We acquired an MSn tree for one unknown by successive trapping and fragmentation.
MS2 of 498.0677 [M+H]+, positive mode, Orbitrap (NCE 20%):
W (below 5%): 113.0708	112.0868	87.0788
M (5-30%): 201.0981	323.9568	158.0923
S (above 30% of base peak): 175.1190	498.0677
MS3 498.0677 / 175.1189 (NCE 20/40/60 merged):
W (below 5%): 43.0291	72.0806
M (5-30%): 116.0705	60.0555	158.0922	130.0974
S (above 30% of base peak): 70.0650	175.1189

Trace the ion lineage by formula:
C17H20N7O5S3+, minus C11H5N3O3S3 gives C6H15N4O2+
{"formula": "C17H19N7O5S3", "smiles": "NC(N)=NCCCC(NC(=O)c1sccc1NS(=O)(=O)c1cccc2nsnc12)C(=O)O"}
